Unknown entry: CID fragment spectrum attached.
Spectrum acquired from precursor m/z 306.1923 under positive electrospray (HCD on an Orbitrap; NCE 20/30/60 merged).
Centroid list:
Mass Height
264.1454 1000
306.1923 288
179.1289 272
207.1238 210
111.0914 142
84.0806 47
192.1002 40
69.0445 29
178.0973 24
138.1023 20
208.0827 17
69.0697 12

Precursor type [M+H]+; M(neutral) = 306.1923 - 1.0073 = 305.1850 Da.
Entry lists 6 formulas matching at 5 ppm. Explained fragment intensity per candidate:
C15H23N5O2 -0.5 ppm, 100%
C15H31NOS2 +1.0 ppm, 73%
C10H24ClN9 +2.3 ppm, 85%
The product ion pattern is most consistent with C15H23N5O2 (mass error -0.5 ppm, RDBE 7).
Which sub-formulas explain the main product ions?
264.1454 C12H18N5O2+, loss of propene (C3H6)
192.1002 C9H12N4O+, loss of C6H12NO
179.1289 C9H15N4+, loss of C6H9NO2
84.0806 C5H10N+, loss of C10H14N4O2; tetrahydropyridinium (piperidine type)
Output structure c12c(=O)n(C)c(=O)n(C)c1nc(N1CCCCC1)n2C(C)C, formula C15H23N5O2.
